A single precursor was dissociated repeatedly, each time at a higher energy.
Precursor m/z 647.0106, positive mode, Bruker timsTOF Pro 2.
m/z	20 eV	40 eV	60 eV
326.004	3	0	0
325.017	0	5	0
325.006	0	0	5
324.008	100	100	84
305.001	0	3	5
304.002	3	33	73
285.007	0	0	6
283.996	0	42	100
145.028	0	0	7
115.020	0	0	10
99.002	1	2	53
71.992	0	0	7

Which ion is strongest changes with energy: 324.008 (C10H9F3N3O2S2+) at the low end, 283.996 (C10H7FN3O2S2+) at the high end.
Adduct: [2M+H]+
Fragments: 324.008 C10H9F3N3O2S2+, 283.996 C10H7FN3O2S2+
Formula: C10H8F3N3O2S2
Name: N-(5-methyl-1,3,4-thiadiazol-2-yl)-2-(trifluoromethyl)benzene-1-sulfonamide
Smiles: Cc1nnc(NS(=O)(=O)c2ccccc2C(F)(F)F)s1
